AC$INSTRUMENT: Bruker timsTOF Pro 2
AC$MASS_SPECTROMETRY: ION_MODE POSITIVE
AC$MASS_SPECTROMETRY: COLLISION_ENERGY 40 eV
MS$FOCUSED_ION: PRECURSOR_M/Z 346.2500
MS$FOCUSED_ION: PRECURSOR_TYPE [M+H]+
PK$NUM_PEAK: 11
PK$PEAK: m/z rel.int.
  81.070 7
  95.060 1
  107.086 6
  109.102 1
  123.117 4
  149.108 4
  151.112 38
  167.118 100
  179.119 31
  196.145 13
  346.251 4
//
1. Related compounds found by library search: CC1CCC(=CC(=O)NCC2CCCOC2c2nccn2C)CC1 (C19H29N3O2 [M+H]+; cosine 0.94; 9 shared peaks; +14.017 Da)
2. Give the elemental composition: C20H31N3O2
3. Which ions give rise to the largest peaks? 196.145 C10H18N3O+, 179.119 C10H15N2O+, 167.118 C9H15N2O+, 151.112 C10H15O+, 81.070 C6H9+
4. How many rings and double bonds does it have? 7
5. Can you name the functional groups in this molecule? amide, imidazole
6. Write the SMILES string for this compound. Cn1ccnc1C1OCCCC1CNC(=O)C=C1CCC(C)(C)CC1
